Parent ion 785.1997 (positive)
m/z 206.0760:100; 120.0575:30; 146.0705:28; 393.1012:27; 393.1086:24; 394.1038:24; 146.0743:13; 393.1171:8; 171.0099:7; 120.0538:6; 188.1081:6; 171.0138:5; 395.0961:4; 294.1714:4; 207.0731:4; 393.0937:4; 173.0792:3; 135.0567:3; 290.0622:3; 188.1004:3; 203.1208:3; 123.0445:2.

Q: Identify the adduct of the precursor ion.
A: [2M+H]+
Q: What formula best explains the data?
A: C17H20N4O3S2
Q: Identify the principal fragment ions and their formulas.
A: 171.0099 C7H7O3S+; 146.0705 C8H8N3+; 120.0538 C6H6N3+
Q: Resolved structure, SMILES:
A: COc1ccc(S(=O)(=O)NC(CCSC)c2nnc3ccccn23)cc1
Q: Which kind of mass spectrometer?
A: Bruker timsTOF Pro 2
Q: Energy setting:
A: 60 eV
Q: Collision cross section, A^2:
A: 275.7
